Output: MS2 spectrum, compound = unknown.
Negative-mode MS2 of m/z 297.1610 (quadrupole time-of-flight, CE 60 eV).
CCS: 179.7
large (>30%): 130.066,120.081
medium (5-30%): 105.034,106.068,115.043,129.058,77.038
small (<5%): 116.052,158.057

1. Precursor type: [M-H]-
2. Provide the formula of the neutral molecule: C18H22N2O2
3. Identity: 2-[(2,6-dimethylphenyl)amino]-N-{[3-(hydroxymethyl)phenyl]methyl}acetamide
4. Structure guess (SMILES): Cc1cccc(C)c1NCC(=O)NCc1cccc(CO)c1
